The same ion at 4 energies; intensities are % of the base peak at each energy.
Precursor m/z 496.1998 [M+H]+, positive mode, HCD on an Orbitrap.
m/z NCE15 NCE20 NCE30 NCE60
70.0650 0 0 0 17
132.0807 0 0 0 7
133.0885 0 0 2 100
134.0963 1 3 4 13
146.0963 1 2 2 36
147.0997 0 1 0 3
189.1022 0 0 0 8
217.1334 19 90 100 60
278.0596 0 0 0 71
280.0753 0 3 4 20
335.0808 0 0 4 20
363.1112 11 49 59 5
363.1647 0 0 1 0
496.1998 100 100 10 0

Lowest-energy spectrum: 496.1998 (C25H30N5O4S+) on top. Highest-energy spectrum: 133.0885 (C9H11N+) on top.
Q: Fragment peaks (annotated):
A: 363.1112 C16H19N4O4S+; 335.0808 C14H15N4O4S+; 280.0753 C12H14N3O3S+; 278.0596 C12H12N3O3S+; 217.1334 C13H17N2O+; 146.0963 C10H12N+; 134.0963 C9H12N+; 133.0885 C9H11N+
Q: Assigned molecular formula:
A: C25H29N5O4S
Q: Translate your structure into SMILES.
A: c1cccc2c1N(CCCNC(=O)c1nnc(-c3ccc(S(=O)(=O)N4CCCC4)cc3)o1)CCC2
